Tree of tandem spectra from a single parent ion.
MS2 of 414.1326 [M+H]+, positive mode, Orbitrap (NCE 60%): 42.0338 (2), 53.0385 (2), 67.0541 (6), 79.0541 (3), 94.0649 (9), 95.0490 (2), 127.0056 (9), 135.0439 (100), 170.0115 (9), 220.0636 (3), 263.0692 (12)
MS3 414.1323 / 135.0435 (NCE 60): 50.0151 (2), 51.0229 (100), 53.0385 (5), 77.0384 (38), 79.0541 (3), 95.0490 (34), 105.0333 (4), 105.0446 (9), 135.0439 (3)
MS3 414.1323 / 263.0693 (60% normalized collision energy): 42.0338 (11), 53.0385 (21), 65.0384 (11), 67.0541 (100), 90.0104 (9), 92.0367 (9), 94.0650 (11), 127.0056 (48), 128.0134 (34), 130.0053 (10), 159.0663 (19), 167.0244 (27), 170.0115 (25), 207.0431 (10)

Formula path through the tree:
C20H21ClN5O3+, minus C8H9NO2 gives C12H12ClN4O+
1. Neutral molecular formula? C20H20ClN5O3
2. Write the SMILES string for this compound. O=C(NCc1ccc2c(c1)OCO2)C1CCCN(c2nnc3c(Cl)cccn23)C1
3. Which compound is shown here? N-[(2H-1,3-BENZODIOXOL-5-YL)METHYL]-1-{8-CHLORO-[1,2,4]TRIAZOLO[4,3-A]PYRIDIN-3-YL}PIPERIDINE-3-CARBOXAMIDE
